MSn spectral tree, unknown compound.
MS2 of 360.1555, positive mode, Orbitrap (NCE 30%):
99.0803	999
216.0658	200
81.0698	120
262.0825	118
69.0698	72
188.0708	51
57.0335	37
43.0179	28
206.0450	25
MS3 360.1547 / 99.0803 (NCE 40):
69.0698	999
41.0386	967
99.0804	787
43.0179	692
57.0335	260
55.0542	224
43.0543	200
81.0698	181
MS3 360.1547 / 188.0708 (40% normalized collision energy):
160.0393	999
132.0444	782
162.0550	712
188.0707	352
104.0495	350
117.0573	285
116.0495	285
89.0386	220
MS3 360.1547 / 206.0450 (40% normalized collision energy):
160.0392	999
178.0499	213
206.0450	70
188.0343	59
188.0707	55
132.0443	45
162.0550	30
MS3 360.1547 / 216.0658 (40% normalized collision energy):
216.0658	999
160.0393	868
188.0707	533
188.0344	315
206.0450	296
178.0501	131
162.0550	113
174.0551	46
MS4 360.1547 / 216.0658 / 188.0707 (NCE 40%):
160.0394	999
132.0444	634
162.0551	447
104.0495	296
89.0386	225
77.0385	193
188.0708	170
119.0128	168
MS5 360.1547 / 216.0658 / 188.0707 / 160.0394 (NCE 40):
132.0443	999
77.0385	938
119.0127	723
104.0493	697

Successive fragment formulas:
C18H22N3O5+, minus C12H11N3O4 gives C6H11O+
Adduct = [M+H]+
Formula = C18H21N3O5
Name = (oxan-4-yl)methyl 1-(2,3-dihydro-1,4-benzodioxin-6-yl)-5-methyl-1H-1,2,3-triazole-4-carboxylate
Smiles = Cc1c(C(=O)OCC2CCOCC2)nnn1-c1ccc2c(c1)OCCO2
